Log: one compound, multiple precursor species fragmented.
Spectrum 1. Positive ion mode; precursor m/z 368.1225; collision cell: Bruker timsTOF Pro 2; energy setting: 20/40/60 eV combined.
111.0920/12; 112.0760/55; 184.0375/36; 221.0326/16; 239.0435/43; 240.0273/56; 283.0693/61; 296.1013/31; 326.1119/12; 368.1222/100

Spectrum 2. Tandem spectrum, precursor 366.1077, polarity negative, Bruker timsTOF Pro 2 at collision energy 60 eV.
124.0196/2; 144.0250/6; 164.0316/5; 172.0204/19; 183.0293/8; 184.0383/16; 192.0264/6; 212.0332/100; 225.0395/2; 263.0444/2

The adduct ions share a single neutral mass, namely 367.1152 from 368.1225 as [M+H]+; 367.1150 from 366.1077 as [M-H]-.
What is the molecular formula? C17H16F3N3O3
Which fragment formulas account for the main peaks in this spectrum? from the [M-H]- precursor, 212.0332 C10H5F3NO-, 192.0264 C10H4F2NO-, 184.0383 C9H5F3N-, 172.0204 C10H3FNO-, 164.0316 C9H4F2N-
Structure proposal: CN1CCN(C(=O)c2cc3ccc(C(F)(F)F)cc3[nH]c2=O)CCC1=O
